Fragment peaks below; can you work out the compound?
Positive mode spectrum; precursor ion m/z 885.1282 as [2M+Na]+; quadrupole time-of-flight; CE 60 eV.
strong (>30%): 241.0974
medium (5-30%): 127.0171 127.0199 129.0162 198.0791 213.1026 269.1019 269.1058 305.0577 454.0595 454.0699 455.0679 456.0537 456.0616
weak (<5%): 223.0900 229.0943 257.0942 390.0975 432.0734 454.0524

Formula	C20H18ClN3O4S
Smiles	Cc1ccc(NC(=O)c2cc(C3CC3)on2)cc1S(=O)(=O)Nc1ccccc1Cl
